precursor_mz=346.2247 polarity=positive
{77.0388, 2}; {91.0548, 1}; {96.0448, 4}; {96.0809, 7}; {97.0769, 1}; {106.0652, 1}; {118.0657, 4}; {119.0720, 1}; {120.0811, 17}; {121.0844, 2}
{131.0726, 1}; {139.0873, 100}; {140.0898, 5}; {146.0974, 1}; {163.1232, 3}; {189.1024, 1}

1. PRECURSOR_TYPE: [M+H]+
2. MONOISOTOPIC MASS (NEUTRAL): 345.2165
3. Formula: C18H27N5O2
4. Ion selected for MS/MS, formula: C18H28N5O2+
5. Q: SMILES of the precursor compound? NC(=O)CN1CCC(NC(=O)N2CCN(c3ccccc3)CC2)CC1
6. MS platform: Bruker timsTOF Pro 2
7. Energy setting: 60 eV
8. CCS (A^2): 192.2
